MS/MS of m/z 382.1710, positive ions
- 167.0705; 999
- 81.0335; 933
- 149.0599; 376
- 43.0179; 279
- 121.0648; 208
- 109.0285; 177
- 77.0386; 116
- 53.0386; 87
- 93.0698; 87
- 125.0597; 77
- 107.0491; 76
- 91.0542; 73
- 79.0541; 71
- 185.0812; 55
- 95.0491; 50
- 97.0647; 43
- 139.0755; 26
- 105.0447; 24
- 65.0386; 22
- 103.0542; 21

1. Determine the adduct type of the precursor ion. [M+NH4]+
2. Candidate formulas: C11H20F4N4O5 (+0.5 ppm), C15H24O10 (+0.6 ppm), C13H24ClF3N2O4 (-1.4 ppm); 47 CHNOPSFCl formulas within 5 ppm
3. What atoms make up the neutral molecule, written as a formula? C15H24O10
4. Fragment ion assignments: 167.0705 C9H11O3+; 149.0599 C9H9O2+; 81.0335 C5H5O+
5. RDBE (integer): 4
6. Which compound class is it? Lipids and lipid-like molecules > Prenol lipids > Terpene glycosides
7. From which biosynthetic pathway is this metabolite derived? Terpenoids; Monoterpenoids
8. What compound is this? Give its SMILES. CC1(O)CC(O)C2(O)C=COC(OC3OC(CO)C(O)C(O)C3O)C12
9. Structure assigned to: Harpagide
10. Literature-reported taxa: Scrophularia ningpoensis, Harpagophytum procumbens, among others
11. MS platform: Orbitrap ID-X, MSn scans merged into one pseudo-MS2
12. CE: merged NCE 15/20/40/60
